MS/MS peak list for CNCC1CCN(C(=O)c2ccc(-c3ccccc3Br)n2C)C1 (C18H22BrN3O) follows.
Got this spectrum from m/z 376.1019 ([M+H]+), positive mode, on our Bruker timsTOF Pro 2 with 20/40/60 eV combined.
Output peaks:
s (over 30%) | 261.987 192.965
m (5 to 30%) | 376.102 141.103
w (up to 5%) | 183.068 155.074 154.066 114.047
